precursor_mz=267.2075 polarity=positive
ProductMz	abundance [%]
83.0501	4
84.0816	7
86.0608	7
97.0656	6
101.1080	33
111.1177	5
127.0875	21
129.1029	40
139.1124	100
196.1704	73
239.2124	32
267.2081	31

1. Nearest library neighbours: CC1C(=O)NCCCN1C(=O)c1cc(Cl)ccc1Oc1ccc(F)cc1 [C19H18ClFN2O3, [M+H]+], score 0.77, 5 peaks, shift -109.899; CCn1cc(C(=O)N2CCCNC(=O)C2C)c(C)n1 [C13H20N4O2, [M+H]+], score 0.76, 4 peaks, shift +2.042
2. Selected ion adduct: [M+H-H2O]+
3. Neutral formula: C15H28N2O3
4. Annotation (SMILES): CCCC(O)(CCC)CC(=O)N1CCCNC(=O)C1C
5. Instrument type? Bruker timsTOF Pro 2
6. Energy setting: stepped 20/40/60 eV
7. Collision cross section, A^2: 164.3
